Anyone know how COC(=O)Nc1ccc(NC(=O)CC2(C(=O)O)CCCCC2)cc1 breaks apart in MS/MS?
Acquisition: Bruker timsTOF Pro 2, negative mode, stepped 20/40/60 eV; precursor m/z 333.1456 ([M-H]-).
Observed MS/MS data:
95.086=0.03 [C7H11-]
105.045=0.06 [C6H5N2-]
106.053=0.54 [C6H6N2-]
123.081=0.05 [C8H11O-]
133.040=0.40 [C7H5N2O-]
165.067=0.65 [C8H9N2O2-]
167.071=0.64 [C9H11O3-]
230.142=0.06
257.129=0.32 [C15H17N2O2-]
272.080=0.02 [C14H12N2O4-]
283.108=0.12 [C16H15N2O3-]
289.156=0.22 [C16H21N2O3-]
301.119=1.00 [C16H17N2O4-]
315.134=0.41 [C17H19N2O4-]
333.145=0.85 [C17H21N2O5-]
Ion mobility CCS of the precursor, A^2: 187.6
